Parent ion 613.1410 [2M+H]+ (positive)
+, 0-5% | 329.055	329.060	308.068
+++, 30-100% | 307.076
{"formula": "C14H14N2O4S", "instrument": "Bruker timsTOF Pro 2", "collision_energy": "20 eV", "ccs": "226.7"}
